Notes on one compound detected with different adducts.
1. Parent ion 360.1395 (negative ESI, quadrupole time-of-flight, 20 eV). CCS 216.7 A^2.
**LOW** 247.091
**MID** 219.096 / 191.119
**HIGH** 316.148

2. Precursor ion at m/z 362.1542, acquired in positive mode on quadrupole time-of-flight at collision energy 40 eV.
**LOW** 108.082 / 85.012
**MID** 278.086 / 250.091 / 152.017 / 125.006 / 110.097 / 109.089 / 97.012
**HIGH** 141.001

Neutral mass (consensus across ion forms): 361.1468 from 360.1395 as [M-H]-, 361.1469 from 362.1542 as [M+H]+
{"formula": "C18H23N3O3S", "fragments": "from the [M-H]- precursor, 316.148 C17H22N3OS-, 191.119 C11H15N2O-", "smiles": "CC(C)c1noc(C23CCCC2CN(Cc2ccsc2C(=O)O)C3)n1"}
